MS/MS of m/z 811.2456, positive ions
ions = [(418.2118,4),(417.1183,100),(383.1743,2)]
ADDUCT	[2M+Na]+
FORMULA	C20H18N4O5
INSTRUMENT	Bruker timsTOF Pro 2
COLLISION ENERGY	20 eV
CCS	270.5
